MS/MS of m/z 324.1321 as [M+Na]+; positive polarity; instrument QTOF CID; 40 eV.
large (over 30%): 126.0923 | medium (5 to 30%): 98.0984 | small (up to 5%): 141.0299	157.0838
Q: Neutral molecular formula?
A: C16H19N3O3
Q: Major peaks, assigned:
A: 126.0923 C7H12NO+; 98.0984 C6H12N+
Q: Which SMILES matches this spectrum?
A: Cn1cnc2cc(C(=O)OCCN3CCCCC3=O)ccc21
